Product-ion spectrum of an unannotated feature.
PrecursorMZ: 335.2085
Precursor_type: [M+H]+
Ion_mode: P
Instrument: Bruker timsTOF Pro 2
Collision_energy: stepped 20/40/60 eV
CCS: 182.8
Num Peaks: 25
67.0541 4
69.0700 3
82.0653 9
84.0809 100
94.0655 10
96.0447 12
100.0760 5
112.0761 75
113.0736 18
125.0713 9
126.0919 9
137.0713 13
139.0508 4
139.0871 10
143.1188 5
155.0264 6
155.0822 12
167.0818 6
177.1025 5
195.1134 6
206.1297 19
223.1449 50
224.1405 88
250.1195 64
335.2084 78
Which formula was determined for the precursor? C17H27N4O3+
What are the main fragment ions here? 250.1195 C12H16N3O3+; 224.1405 C11H18N3O2+; 223.1449 C12H19N2O2+; 206.1297 C11H16N3O+; 137.0713 C7H9N2O+; 112.0761 C6H10NO+; 96.0447 C5H6NO+; 84.0809 C5H10N+
Ion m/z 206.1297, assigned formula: C11H16N3O+
Which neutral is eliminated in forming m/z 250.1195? C5H11N
Key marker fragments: 84.0809 = tetrahydropyridinium (piperidine type)
MolecularFormula: C17H26N4O3
How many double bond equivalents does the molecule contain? 7
What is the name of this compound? N1-cyclopentyl-N3-[(5-methyl-1,2-oxazol-3-yl)methyl]piperidine-1,3-dicarboxamide
Identify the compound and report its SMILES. o1nc(CNC(=O)C2CCCN(C(=O)NC3CCCC3)C2)cc1C
